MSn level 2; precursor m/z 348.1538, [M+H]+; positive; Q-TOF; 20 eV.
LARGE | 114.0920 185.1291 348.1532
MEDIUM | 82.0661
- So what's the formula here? C15H20F3N3O3
- Peak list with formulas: 185.1291 C9H17N2O2+; 114.0920 C6H12NO+; 82.0661 C5H8N+
- RDB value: 6
- Which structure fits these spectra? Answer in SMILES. COC1CC(C(=O)NCCOc2ncccc2C(F)(F)F)N(C)C1
- What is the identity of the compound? (2S,4S)-4-methoxy-1-methyl-N-(2-{[3-(trifluoromethyl)pyridin-2-yl]oxy}ethyl)pyrrolidine-2-carboxamide
